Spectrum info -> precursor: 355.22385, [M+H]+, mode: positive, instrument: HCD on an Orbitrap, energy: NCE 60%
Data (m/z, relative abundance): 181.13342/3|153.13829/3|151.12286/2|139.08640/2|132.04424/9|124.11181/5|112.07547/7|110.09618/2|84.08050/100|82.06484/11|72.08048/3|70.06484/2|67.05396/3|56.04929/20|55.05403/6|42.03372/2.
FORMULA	C19H26N6O
SMILES	O=C(Nc1cccc(Cn2cncn2)c1)N1CCCC(N2CCCC2)C1
